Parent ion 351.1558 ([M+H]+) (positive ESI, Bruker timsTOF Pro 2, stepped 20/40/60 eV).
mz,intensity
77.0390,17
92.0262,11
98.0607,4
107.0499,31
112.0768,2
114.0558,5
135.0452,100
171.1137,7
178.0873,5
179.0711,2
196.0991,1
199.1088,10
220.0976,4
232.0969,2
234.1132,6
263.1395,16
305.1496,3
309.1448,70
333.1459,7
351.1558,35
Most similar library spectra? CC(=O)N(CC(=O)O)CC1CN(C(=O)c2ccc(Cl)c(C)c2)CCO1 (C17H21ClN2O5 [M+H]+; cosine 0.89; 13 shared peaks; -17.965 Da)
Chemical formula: C17H22N2O6
Main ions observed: 309.1448 C15H21N2O5+, 263.1395 C14H19N2O3+, 135.0452 C8H7O2+, 107.0499 C7H7O+, 77.0390 C6H5+
Key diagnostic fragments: 135.0452 = methylenedioxybenzyl or methoxybenzoyl, 77.0390 = phenyl
Which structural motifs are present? carboxylic acid; amide; methoxy; benzene ring; morpholine
Report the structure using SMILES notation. COc1cccc(C(=O)N2CCOC(CN(CC(=O)O)C(C)=O)C2)c1
